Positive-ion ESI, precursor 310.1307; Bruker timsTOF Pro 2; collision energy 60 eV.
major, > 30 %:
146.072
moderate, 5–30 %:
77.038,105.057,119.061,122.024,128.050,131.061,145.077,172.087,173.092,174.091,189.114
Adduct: [M+H]+
Formula: C16H15N5O2
Fragments: 146.072 C8H8N3+; 128.050 C9H6N+; 119.061 C7H7N2+
Groups: amide, benzene ring, pyridine
Smiles: CC(NC(=O)c1cccnc1O)c1ccc(-n2cncn2)cc1
